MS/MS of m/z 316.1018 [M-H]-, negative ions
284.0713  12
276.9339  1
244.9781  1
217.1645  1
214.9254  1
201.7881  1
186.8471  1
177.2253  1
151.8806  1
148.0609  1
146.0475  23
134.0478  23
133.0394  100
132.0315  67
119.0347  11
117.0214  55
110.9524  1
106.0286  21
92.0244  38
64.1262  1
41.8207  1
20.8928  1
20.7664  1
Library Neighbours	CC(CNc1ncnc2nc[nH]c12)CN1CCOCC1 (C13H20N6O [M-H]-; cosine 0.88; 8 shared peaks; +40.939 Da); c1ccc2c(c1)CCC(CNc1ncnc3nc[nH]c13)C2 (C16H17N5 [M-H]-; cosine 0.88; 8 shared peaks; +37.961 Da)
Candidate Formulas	C15H13F2N5O (+0.8 ppm), C10H13F6N5 (+4.9 ppm), C14H23NO3S2 (-9.0 ppm); 49 CHNOPSFCl formulas within 10 ppm
Formula	C15H13F2N5O
Fragments	146.0475 C6H4N5-, 132.0315 C5H2N5-, 119.0347 C5H3N4-
Groups	alcohol; benzene ring; pyrrolidine; imidazole; pyrimidine; aryl fluoride
Smiles	OC1CC(c2ccc(F)c(F)c2)N(c2ncnc3nc[nH]c23)C1
Name	5-(3,4-difluorophenyl)-1-(7H-purin-6-yl)pyrrolidin-3-ol
Instrument	Bruker timsTOF Pro 2
Collision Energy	60 eV
Ccs	177.0
